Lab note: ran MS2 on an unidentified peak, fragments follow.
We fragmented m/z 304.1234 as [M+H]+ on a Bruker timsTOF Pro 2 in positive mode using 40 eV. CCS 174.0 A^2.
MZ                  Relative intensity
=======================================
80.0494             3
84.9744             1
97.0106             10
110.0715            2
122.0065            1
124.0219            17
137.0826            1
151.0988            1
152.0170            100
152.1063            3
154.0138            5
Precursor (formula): C14H18N5OS+
Label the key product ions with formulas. 152.0170 C7H6NOS+; 124.0219 C6H6NS+
Chemical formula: C14H17N5OS
Note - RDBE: 9
SMILES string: CCc1nnc2n1CCN(C(=O)c1csc(C3CC3)n1)C2
